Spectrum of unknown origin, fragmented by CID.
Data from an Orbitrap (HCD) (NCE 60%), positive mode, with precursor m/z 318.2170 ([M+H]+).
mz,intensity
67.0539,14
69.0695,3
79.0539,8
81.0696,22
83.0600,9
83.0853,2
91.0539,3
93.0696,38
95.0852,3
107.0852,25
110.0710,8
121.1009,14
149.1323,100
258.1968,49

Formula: C18H27N3O2
Smiles: COC(=O)C(CC1C=NC=N1)NCC12CC3CC(CC(C3)C1)C2
Name: M2 ion channel blocker
